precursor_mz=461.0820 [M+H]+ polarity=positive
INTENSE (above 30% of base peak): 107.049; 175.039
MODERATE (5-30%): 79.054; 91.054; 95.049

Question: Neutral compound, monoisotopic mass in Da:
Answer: 460.0745
Question: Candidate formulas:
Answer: C21H14F6O5 (+0.4 ppm), C23H6F2N10 (+0.5 ppm), C12H26ClFN2O9S2 (-1.1 ppm); 208 CHNOPSFCl formulas within 5 ppm
Question: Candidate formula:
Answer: C21H14F6O5
Question: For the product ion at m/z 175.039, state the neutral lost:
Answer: C11H8F6O2
Question: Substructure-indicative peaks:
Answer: 91.054 = benzyl/tropylium
Question: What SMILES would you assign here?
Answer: c12ccccc1c(O)c(Cc1ccc(C(=O)OC(C)(C(F)(F)F)C(F)(F)F)cc1)c(=O)o2
Question: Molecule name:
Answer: Tecarfarin
Question: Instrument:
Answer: Orbitrap ID-X
Question: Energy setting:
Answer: merged NCE 20/45/60
